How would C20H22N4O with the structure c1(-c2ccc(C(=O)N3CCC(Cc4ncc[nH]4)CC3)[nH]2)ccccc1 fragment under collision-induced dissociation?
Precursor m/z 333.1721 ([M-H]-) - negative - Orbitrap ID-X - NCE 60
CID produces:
164.119 100 C9H14N3-
142.066 18 C10H8N-
80.038 12 C4H4N2-
80.050 6 C5H6N-
162.104 5 C9H12N3-
41.998 5 CNO-
81.046 2 C4H5N2-
